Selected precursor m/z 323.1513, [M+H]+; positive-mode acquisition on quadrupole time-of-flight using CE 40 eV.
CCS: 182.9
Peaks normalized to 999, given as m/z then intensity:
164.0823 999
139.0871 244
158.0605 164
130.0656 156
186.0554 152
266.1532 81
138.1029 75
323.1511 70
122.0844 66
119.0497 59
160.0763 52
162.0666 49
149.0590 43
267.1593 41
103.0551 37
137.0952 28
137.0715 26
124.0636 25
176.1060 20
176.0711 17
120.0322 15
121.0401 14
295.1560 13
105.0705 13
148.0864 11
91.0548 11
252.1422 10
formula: C18H18N4O2
smiles: n1coc(-c2ccc(C)cc2)c1C(=O)Nc1ccnc(N(C)C)c1
